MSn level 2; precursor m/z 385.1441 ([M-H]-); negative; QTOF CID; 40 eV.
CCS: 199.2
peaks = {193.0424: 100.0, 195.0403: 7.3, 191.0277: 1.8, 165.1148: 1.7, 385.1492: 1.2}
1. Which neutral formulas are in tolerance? C20H23ClN4O2 (+1.1 ppm), C14H23F4N4O2P (+4.9 ppm), C17H29ClF2O3S (+5.1 ppm), C13H28ClN4O5P (+7.2 ppm); 112 CHNOPSFCl formulas within 10 ppm
2. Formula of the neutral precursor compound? C20H23ClN4O2
3. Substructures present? amide, benzene ring, aryl chloride
4. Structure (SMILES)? CCc1nc2n(n1)CC(NC(=O)C1CC13CCOc1ccc(Cl)cc13)CC2
